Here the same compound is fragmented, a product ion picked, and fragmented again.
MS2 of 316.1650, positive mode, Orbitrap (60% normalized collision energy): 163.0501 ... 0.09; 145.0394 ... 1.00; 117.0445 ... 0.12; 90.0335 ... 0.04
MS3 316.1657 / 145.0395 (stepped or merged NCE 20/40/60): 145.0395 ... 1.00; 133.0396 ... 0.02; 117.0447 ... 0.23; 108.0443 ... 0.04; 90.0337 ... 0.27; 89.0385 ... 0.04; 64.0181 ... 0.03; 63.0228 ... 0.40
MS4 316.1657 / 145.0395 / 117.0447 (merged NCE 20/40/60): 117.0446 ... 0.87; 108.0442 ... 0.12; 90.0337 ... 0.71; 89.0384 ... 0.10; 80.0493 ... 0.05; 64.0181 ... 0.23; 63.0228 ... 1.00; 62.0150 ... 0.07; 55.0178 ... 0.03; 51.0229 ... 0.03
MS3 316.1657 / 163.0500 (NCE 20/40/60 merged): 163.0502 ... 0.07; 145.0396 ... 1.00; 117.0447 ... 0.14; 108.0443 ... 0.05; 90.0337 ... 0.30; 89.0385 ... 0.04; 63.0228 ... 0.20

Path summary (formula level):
C17H22N3O3+, minus C9H17NO2 gives C8H5N2O+, minus CO gives C7H5N2+
- Anyone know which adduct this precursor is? [M+H]+
- What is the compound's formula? C17H21N3O3
- In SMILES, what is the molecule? O=C(c1ccc2cccnn12)N1CCOC2(CCOCC2)CC1
